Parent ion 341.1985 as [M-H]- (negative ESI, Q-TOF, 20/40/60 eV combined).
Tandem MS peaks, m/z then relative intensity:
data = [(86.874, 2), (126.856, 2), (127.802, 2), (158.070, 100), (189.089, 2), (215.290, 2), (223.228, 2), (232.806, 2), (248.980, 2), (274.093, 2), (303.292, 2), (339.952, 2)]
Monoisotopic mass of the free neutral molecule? 342.2056. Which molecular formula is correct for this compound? C19H26N4O2. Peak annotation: 158.070 C9H8N3-. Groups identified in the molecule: alcohol; urea; benzene ring; pyrazole. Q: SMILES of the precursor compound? CC(C)n1nc(-c2ccccc2)cc1NC(=O)NC1CCCCC1O.
